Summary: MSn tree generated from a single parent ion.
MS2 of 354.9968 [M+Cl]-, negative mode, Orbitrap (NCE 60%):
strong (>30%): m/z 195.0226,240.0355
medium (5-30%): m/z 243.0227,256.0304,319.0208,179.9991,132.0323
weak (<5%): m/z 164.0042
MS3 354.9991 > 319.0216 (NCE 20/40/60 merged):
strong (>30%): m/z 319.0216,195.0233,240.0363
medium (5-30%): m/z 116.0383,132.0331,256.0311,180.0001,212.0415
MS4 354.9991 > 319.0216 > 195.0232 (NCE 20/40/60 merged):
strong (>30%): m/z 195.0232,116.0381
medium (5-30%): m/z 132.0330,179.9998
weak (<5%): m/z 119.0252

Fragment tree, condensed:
C14H12ClN2O3S2- -(ClH)-> C14H11N2O3S2-
- Which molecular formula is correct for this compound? C14H12N2O3S2
- Tentative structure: CS(=O)(=O)c1ccc(Nc2nc(-c3ccoc3)cs2)cc1
